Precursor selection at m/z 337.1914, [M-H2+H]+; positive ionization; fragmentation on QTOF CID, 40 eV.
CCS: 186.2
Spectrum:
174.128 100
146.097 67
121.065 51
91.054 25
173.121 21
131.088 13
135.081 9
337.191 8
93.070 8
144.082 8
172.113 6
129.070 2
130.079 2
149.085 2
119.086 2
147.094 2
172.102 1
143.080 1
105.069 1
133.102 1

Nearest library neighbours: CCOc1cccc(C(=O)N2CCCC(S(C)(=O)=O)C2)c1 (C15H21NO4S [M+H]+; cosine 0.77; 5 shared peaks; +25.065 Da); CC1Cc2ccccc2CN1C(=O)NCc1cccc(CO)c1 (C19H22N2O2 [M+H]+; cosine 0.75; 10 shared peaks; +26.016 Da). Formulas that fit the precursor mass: C21H26N2O2 (+1.0 ppm), C19H31O3P (-3.9 ppm), C14H23FN8O (+5.6 ppm), C10H26N8O5 (-8.4 ppm), C18H30N2O2S (-8.9 ppm); 30 CHNOPSFCl formulas within 10 ppm. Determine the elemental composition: C21H26N2O2. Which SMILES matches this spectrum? COc1ccccc1CNC(=O)C(C)N1CCc2cc(C)ccc2C1.
